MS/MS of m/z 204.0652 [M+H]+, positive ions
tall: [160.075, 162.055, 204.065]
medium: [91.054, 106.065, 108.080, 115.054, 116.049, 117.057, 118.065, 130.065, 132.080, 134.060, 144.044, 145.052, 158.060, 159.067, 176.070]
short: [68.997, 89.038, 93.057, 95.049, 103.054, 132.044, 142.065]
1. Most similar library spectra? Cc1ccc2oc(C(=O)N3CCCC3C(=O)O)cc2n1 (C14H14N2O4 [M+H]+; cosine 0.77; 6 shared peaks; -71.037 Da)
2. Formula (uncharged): C11H9NO3
3. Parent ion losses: CO (carbon monoxide) to 176.070; CO2 (carbon dioxide) to 160.075
4. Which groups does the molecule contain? carboxylic acid; benzene ring; pyridine
5. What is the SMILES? Cn1c(C(=O)O)cc(=O)c2ccccc21
6. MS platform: Orbitrap ID-X
7. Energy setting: 45% (normalized)
